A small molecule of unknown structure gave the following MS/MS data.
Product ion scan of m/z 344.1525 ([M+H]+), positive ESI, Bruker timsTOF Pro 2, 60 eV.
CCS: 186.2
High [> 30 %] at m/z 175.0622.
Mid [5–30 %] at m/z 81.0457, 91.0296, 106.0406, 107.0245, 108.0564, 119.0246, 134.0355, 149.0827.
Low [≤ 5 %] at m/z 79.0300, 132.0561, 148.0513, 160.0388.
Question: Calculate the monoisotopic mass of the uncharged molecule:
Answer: 343.1445
Question: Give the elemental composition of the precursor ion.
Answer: C17H19FN5O2+
Question: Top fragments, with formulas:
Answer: 149.0827 C7H9N4+, 132.0561 C7H6N3+
Question: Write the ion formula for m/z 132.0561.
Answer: C7H6N3+
Question: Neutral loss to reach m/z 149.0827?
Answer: C10H10FNO2
Question: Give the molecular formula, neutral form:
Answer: C17H18FN5O2
Question: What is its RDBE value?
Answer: 11
Question: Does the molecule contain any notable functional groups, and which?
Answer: methoxy; urea; benzene ring; pyridine; aryl fluoride
Question: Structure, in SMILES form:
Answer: COc1ccc(C(C)NC(=O)Nc2ccc3nc(C)nn3c2)cc1F
